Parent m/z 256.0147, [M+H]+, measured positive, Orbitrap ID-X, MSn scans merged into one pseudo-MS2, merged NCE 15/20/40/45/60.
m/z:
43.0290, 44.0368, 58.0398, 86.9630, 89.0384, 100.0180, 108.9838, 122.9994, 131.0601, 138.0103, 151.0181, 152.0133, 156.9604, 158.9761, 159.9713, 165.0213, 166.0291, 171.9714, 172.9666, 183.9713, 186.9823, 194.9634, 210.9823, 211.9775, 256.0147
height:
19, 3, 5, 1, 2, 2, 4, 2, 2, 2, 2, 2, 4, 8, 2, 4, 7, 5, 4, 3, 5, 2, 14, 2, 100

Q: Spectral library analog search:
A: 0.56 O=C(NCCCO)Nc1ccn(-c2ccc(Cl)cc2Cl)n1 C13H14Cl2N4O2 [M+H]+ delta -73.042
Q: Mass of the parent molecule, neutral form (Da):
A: 255.0079
Q: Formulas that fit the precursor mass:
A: C9H7Cl2N5 (-1.7 ppm), C7H2F5N3O2 (+2.8 ppm), C8H11Cl2NO4 (+3.6 ppm); 13 CHNOPSFCl formulas within 5 ppm
Q: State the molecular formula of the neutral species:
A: C9H7Cl2N5
Q: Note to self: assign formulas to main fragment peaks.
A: 108.9838 C6H2Cl+
Q: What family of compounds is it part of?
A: Halobenzenes
Q: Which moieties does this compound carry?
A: benzene ring, aryl chloride
Q: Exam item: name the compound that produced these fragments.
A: lamotrigine
Q: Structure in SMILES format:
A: Nc1nnc(-c2cccc(Cl)c2Cl)c(N)n1
